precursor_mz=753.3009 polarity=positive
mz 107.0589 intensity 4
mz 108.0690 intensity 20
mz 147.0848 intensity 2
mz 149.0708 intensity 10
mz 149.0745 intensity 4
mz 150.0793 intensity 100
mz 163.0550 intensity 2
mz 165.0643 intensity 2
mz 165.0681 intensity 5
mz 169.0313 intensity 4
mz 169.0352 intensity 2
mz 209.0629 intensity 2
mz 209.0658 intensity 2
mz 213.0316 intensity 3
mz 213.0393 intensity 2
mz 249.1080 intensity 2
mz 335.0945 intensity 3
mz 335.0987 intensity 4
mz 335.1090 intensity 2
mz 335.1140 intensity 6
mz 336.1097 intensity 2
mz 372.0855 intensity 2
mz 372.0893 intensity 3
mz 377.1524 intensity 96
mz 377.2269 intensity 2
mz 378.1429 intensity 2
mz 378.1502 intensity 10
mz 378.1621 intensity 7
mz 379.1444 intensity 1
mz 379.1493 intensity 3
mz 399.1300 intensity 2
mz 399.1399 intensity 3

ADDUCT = [2M+H]+
FORMULA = C19H24N2O4S
PRECURSOR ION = C38H49N4O8S2+
FRAGMENTS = 213.0316 C8H9N2O3S+, 169.0313 C8H9O2S+, 150.0793 C8H10N2O+, 149.0708 C8H9N2O+, 108.0690 C6H8N2+, 107.0589 C6H7N2+
SMILES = CCCOc1cc(C)c(C)cc1S(=O)(=O)Nc1ccc(NC(C)=O)cc1
INSTRUMENT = Bruker timsTOF Pro 2
COLLISION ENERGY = stepped 20/40/60 eV
CCS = 277.4
